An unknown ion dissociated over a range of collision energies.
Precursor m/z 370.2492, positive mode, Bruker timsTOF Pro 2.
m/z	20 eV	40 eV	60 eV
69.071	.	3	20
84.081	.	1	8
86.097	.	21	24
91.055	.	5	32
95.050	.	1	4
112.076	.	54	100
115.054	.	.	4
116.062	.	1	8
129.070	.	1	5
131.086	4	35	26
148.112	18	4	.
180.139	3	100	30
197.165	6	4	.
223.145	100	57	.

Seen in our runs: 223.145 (C12H19N2O2+) tops the low-energy scan, 112.076 (C6H10NO+) tops the high-energy scan.
{"adduct": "[M+H]+", "fragments": "223.145 C12H19N2O2+; 180.139 C11H18NO+; 148.112 C10H14N+; 131.086 C10H11+; 112.076 C6H10NO+; 91.055 C7H7+; 86.097 C5H12N+; 69.071 C5H9+", "formula": "C22H31N3O2", "smiles": "O=C(NC1CCC(C(=O)N2CCCCC2)C1)NC1CCC1c1ccccc1", "name": "3-[(1RS,2RS)-2-phenylcyclobutyl]-1-[(1S,3R)-3-(piperidine-1-carbonyl)cyclopentyl]urea"}
